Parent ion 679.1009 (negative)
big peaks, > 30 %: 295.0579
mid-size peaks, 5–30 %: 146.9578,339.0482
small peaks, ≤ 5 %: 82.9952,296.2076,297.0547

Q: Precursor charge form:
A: [2M-H]-
Q: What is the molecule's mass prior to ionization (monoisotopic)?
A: 340.0551
Q: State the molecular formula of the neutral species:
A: C14H16N2O4S2
Q: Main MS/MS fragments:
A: 339.0482 C14H15N2O4S2-; 295.0579 C13H15N2O2S2-; 146.9578 C4H3O2S2-
Q: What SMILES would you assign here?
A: CC(C)N(Cc1cccnc1)S(=O)(=O)c1csc(C(=O)O)c1
Q: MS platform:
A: Bruker timsTOF Pro 2
Q: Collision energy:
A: stepped 20/40/60 eV
Q: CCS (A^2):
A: 258.9
